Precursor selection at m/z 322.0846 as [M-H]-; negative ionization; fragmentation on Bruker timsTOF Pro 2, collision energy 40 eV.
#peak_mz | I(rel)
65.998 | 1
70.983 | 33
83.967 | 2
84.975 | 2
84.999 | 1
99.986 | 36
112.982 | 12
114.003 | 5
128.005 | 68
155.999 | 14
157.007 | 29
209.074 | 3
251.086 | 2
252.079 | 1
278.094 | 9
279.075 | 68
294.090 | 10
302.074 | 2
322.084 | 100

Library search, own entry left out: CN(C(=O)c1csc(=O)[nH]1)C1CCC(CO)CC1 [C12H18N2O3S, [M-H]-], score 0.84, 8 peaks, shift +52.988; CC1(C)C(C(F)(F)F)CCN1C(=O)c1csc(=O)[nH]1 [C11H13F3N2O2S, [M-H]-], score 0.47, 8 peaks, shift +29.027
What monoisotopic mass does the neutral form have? 323.0915
Possible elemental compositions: C20H12F3N (-1.0 ppm), C12H16F3N3O2S (+1.1 ppm), C11H21ClF3NO2S (-4.6 ppm); 63 CHNOPSFCl formulas within 10 ppm
Composition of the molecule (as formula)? C12H16F3N3O2S
For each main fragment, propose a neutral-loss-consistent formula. 157.007 C5H5N2O2S-, 99.986 C3H2NOS-, 70.983 C2HNS-
Identify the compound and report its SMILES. CN(C(=O)c1csc(=O)[nH]1)C1CCN(CC(F)(F)F)CC1
